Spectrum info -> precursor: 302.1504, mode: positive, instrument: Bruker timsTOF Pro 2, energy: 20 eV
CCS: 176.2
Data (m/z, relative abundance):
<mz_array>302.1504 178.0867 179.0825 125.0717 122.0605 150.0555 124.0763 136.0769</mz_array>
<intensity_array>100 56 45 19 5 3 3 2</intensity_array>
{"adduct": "[M+H]+", "formula": "C16H19N3O3", "groups": "amide; methoxy; benzene ring; pyrimidine", "smiles": "COc1ccc(NC(=O)CCn2cnc(C)c(C)c2=O)cc1"}
